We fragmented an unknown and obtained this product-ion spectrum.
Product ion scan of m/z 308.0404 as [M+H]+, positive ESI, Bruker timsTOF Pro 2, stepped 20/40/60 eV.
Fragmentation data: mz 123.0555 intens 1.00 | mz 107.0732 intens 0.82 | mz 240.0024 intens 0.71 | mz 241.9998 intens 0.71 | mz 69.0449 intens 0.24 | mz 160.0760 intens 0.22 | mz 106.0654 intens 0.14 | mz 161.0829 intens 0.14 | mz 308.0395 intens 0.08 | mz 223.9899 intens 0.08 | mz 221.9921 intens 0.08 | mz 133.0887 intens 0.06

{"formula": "C13H14BrN3O", "smiles": "Cc1cc(NC(=O)CCn2cccn2)ccc1Br"}
